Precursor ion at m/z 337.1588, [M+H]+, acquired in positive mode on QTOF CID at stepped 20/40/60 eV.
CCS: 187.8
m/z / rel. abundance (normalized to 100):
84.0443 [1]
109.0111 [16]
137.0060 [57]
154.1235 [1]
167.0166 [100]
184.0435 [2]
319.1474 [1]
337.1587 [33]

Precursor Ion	C17H25N2O3S+
Formula	C17H24N2O3S
Groups	amide, lactam, thiophene
Name	N-[(2S,3R)-2-tert-butyl-6-oxopiperidin-3-yl]-4H,6H,7H-thieno[3,2-c]pyran-2-carboxamide
Smiles	CC(C)(C)C1NC(=O)CCC1NC(=O)c1cc2c(s1)CCOC2
